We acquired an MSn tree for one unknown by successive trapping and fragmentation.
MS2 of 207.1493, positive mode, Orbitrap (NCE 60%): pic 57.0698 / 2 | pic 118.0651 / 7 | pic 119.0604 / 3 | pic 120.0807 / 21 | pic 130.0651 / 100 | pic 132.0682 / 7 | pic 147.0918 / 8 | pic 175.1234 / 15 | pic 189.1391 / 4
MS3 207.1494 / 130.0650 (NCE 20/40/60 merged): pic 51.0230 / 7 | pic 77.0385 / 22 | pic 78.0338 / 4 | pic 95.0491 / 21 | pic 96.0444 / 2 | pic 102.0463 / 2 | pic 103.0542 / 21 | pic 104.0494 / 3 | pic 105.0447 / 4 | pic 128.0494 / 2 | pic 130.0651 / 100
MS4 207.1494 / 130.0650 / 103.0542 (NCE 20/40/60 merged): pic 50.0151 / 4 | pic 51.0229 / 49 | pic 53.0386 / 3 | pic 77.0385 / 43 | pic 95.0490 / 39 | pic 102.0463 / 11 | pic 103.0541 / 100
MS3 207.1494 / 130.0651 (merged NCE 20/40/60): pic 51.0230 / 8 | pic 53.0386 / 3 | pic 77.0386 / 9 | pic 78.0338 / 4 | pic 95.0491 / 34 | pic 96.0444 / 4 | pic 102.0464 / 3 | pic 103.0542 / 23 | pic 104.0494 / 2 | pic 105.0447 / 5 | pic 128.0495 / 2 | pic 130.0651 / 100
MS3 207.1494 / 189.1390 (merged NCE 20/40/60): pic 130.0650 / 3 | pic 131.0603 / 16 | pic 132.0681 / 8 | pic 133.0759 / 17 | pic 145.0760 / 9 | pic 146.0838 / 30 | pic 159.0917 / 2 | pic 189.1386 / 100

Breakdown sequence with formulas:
C12H19N2O+, minus C3H11NO gives C9H8N+, minus CHN gives C8H7+
C12H19N2O+, minus H2O gives C12H17N2+
Question: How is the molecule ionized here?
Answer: [M+H]+
Question: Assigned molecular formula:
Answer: C12H18N2O
Question: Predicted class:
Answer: Toluenes
Question: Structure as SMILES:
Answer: CCCCc1ccc(N=CNO)c(C)c1
